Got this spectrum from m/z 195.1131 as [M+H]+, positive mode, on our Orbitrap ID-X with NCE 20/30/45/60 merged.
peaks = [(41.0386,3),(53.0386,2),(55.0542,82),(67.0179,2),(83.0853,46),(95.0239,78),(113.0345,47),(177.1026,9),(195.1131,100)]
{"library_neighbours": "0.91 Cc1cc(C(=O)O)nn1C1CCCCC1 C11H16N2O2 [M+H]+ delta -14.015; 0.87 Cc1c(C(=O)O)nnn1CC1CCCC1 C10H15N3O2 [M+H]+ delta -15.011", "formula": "C10H14N2O2", "fragments": "177.1026 C10H13N2O+; 113.0345 C4H5N2O2+; 95.0239 C4H3N2O+; 83.0853 C6H11+; 55.0542 C4H7+", "groups": "carboxylic acid, pyrazole", "smiles": "O=C(O)c1ccn(C2CCCCC2)n1", "name": "1-cyclohexyl-1H-pyrazole-3-carboxylic acid"}
